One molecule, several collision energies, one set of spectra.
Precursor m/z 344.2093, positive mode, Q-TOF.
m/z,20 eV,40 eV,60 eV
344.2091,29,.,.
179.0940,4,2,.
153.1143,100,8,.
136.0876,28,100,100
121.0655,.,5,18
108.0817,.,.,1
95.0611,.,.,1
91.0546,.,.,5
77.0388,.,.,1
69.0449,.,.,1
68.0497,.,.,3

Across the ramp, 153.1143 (C7H13N4+) is the base peak at the low end and 136.0876 (C7H10N3+) at the high end.
How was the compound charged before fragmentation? [M+H]+. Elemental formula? C18H25N5O2. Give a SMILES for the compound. CC(Cc1cccc(OC)c1)NC(=O)NC1CCCn2nc(C)nc21.
